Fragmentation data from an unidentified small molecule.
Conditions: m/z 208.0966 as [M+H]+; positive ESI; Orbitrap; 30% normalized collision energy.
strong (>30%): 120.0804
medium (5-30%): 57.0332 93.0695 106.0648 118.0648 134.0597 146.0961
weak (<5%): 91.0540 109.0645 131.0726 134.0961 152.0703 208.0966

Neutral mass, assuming [M+H]+: 208.0966 - 1.0073 = 207.0893 Da.
Formula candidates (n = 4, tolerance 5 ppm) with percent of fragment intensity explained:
C9H15F2NS 0.0 ppm, 4%
C11H13NO3 -1.1 ppm, 100%
C6H14ClN5O +3.1 ppm, 4%
C5H14N5O2P +3.9 ppm, 91%
m/z 146.0961 is explained by C11H13NO3 as C10H12N+; no subformula of C5H14N5O2P matches it.
C11H13NO3 accounts for the largest share of fragment intensity and is selected (-1.1 ppm, RDBE 6).
Peak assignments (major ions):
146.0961 C10H12N+, loss of CH2O3
134.0597 C8H8NO+, loss of C3H6O2 (methyl acetate or propionic acid)
120.0804 C8H10N+, loss of C3H4O3
93.0695 C7H9+, loss of C4H5NO3
57.0332 C3H5O+, loss of C8H9NO2
Matched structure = Toloxatone, C11H13NO3, Cc1cccc(N2CC(CO)OC2=O)c1
